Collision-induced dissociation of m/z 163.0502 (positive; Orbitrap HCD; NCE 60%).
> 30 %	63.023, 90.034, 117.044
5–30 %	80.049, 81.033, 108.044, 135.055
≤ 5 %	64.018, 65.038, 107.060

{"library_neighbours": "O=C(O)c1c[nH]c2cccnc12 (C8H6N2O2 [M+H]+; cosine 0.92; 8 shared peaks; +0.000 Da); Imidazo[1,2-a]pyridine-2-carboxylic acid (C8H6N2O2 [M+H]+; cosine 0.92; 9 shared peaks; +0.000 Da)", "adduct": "[M+H]+", "neutral_mass": "162.0429", "candidate_formulas": "C8H6N2O2 (0.0 ppm)", "formula": "C8H6N2O2", "precursor_ion": "C8H7N2O2+", "rdbe": "7", "smiles": "c1ccc2cc(C(=O)O)ncn12"}
